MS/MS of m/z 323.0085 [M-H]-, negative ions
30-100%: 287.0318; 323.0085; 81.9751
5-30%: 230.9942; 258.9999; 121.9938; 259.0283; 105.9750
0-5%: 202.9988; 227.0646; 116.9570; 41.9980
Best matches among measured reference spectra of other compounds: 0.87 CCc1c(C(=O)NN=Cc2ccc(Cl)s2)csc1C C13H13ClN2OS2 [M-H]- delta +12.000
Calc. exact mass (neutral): 324.0158
Which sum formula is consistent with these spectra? C14H13ClN2OS2
Major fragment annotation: 287.0318 C14H11N2OS2-; 258.9999 C12H7N2OS2-; 121.9938 C5H2N2S-
Structure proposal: O=C(NN=Cc1ccc(Cl)s1)c1csc2c1CCCC2
Instrument: Orbitrap ID-X
Energy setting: merged NCE 20/30/60
